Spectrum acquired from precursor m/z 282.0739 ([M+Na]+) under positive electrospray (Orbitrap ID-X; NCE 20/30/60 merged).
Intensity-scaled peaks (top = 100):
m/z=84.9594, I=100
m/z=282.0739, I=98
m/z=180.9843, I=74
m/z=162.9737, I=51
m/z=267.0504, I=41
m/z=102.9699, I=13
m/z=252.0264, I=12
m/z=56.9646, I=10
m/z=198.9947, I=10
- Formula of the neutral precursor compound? C14H13NO4
- Any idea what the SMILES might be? COc1ccc2c(OC)c3ccoc3nc2c1OC
- Identified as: Skimmianine
- From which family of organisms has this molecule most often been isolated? Rutaceae
